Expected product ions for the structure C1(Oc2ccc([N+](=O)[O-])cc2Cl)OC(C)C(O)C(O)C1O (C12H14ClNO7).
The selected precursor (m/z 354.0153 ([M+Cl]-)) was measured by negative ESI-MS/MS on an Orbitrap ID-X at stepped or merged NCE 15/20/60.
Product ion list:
136.0036 : 3 C6H2NO3-, 141.9827 : 5, 171.9807 : 100 C6H3ClNO3-
